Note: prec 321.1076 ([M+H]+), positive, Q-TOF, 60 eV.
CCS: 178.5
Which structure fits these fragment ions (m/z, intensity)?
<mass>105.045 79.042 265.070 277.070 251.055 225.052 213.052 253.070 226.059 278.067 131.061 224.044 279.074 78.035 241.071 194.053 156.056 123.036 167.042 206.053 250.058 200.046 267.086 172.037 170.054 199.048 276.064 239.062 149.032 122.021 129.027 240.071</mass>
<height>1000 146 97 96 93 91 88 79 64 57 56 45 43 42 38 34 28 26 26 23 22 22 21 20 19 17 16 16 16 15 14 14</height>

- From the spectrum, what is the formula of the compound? C14H11F3N6
- Translate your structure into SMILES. Cn1cc(Nc2cc(C(F)(F)F)nc(-c3ccncc3)n2)cn1
